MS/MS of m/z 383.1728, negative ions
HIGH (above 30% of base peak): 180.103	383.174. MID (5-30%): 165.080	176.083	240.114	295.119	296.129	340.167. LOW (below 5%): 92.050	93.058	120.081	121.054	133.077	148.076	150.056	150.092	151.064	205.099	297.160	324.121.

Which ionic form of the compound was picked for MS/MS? [M-H]-. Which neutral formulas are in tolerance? C20H24N4O4 (+0.8 ppm), C14H25N8O3P (+3.5 ppm), C22H31Cl2F (+3.6 ppm), C11H23F3N10S (+5.4 ppm); 82 CHNOPSFCl formulas within 10 ppm. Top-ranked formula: C20H24N4O4. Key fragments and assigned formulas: 340.167 C19H22N3O3-; 295.119 C16H15N4O2-; 240.114 C14H14N3O-; 180.103 C10H14NO2-; 176.083 C9H10N3O-; 150.056 C8H8NO2-; 148.076 C9H10NO-. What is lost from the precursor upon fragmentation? CHNO (isocyanic acid) to 340.167. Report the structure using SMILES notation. CCCc1c(C(=O)Nc2cccc(N3CCNC3=O)c2)[nH]c(C)c1C(=O)OC. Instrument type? Bruker timsTOF Pro 2. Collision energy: 40 eV. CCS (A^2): 204.2.
